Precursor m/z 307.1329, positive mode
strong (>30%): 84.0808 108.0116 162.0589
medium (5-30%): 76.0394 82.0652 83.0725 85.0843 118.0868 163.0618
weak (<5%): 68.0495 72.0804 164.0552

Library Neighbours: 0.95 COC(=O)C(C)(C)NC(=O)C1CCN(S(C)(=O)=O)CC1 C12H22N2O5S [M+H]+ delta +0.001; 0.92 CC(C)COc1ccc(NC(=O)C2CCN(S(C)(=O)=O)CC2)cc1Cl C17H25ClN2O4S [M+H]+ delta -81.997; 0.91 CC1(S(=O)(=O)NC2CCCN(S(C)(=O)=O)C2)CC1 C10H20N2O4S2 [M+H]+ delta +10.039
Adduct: [M+H]+
Formula: C12H22N2O5S
Fragments: 162.0589 C6H12NO2S+; 118.0868 C5H12NO2+; 108.0116 C2H6NO2S+; 84.0808 C5H10N+; 82.0652 C5H8N+
Diagnostic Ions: 84.0808 = tetrahydropyridinium (piperidine type)
Smiles: CC(C)N(CC(=O)O)C(=O)C1CCN(S(C)(=O)=O)CC1
Instrument: Bruker timsTOF Pro 2
Collision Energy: 40 eV
Ccs: 164.5
